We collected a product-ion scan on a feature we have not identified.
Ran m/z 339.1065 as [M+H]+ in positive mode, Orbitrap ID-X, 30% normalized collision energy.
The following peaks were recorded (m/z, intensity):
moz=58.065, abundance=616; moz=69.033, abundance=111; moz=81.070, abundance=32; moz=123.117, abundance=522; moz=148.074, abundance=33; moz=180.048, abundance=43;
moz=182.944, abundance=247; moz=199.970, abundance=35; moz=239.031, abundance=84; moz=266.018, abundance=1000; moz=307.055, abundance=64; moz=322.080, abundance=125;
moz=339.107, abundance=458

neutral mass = 338.0994
precursor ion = C16H24BrN2O+
fragments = 322.080 C16H21BrNO+; 266.018 C12H13BrNO+; 182.944 C7H4BrO+; 123.117 C9H15+; 58.065 C3H8N+
neutral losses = H3N (ammonia) to 322.080
formula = C16H23BrN2O
rdbe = 6
groups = amide, secondary amine, benzene ring, piperidine, aryl bromide
smiles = CC1(C)CC(NC(=O)c2cccc(Br)c2)CC(C)(C)N1
name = 3-bromo-N-(2,2,6,6-tetramethylpiperidin-4-yl)benzamide
